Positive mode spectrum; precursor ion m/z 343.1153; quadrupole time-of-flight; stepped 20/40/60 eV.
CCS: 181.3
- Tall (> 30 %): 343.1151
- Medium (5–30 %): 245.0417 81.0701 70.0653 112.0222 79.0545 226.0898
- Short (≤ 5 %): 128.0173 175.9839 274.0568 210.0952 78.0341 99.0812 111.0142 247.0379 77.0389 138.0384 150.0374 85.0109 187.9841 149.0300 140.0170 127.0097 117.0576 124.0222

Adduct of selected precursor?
[M+H]+
What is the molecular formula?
C15H22N2O3S2
Functional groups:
sulfonamide; thioether; pyridine; pyrrolidine
Structure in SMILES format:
N1(S(=O)(=O)c2ccc(SCC3CCCCO3)nc2)CCCC1
